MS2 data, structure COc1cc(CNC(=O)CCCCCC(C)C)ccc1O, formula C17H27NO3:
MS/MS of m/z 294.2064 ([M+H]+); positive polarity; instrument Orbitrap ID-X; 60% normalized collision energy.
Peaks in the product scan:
137.059 100 C8H9O2+
122.036 24 C7H6O2+
94.041 8 C6H6O+
81.069 3 C6H9+
